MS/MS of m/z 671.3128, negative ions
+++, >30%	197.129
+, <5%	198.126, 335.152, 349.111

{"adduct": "[2M-H]-", "formula": "C18H25ClN2O2", "fragments": "197.129 C10H17N2O2-", "smiles": "C1CC2(CCCC2NC(=O)NCCc2cccc(Cl)c2)CCO1", "instrument": "Bruker timsTOF Pro 2", "collision_energy": "40 eV", "ccs": "258.3"}
